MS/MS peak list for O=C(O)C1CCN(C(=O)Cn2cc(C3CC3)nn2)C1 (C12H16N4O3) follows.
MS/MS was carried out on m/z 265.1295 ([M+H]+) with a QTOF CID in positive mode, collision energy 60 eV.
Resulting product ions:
• add_peak(128.071, 100)
• add_peak(68.050, 31)
• add_peak(70.065, 26)
• add_peak(82.065, 25)
• add_peak(110.060, 21)
• add_peak(83.049, 9)
• add_peak(86.060, 8)
• add_peak(69.033, 7)
• add_peak(81.033, 7)
• add_peak(98.060, 7)
• add_peak(80.050, 5)
• add_peak(67.042, 4)
• add_peak(84.082, 3)
• add_peak(83.072, 2)
CCS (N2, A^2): 163.0
